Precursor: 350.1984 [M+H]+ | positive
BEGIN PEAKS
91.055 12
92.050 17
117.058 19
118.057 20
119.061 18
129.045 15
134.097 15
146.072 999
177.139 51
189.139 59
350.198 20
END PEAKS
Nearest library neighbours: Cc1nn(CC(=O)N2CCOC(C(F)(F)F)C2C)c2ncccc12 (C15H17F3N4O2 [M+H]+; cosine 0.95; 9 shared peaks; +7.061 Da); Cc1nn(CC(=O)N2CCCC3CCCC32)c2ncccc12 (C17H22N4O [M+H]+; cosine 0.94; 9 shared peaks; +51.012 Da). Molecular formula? C20H23N5O. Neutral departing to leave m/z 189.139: C8H7N3O. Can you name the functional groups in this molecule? amide, pyridine, piperidine, pyrazole. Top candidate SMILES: c1cc(C2CCN(C(=O)Cn3nc(C)c4cccnc43)CC2)cnc1C. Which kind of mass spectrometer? Bruker timsTOF Pro 2. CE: 40 eV. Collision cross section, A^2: 178.8.
